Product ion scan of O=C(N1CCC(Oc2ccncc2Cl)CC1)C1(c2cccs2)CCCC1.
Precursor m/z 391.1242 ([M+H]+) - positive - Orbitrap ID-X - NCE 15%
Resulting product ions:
>30% | 262.126	130.005
5-30% | 220.079	151.057
<5% | 391.123
